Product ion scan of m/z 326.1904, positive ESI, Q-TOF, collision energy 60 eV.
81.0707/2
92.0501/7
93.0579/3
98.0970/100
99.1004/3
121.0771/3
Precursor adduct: [M+H]+
Give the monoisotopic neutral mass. 325.1824
From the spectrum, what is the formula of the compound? C16H27N3O2S
Interpreted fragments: 121.0771 C7H9N2+, 98.0970 C6H12N+, 93.0579 C6H7N+, 92.0501 C6H6N+
Functional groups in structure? sulfone; secondary amine; tertiary amine; pyridine
Resolved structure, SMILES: CCS(=O)(=O)CCN(Cc1ccccn1)C1CCCNCC1
